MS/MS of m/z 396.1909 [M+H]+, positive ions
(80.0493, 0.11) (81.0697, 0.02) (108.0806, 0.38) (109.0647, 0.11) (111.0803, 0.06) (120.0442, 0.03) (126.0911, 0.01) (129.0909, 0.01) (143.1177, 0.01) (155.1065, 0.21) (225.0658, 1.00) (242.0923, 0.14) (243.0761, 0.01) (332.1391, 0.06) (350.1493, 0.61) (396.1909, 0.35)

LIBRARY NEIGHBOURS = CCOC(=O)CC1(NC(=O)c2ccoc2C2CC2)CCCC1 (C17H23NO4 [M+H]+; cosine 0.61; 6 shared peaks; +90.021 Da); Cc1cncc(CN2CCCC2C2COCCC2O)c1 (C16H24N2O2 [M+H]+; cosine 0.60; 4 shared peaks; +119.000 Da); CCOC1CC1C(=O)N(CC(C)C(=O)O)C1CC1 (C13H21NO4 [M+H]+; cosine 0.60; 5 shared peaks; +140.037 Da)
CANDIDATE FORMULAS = C14H29N5O6S (-0.6 ppm), C22H25N3O4 (-2.2 ppm), C11H26F4N7O2P (+3.7 ppm), C15H31ClN5O3P (-4.3 ppm), C17H28F3N3O2S (-4.6 ppm); 39 CHNOPSFCl formulas within 5 ppm
FORMULA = C22H25N3O4
FRAGMENTS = 350.1493 C20H20N3O3+; 242.0923 C13H12N3O2+; 225.0658 C13H9N2O2+; 155.1065 C9H15O2+; 111.0803 C7H11O+; 109.0647 C7H9O+; 108.0806 C7H10N+; 80.0493 C5H6N+
SMILES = CCOC1CC(NC(=O)c2cccc(NC(=O)c3cccnc3)c2)C12CCCO2
INSTRUMENT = Orbitrap ID-X
COLLISION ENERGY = NCE 15
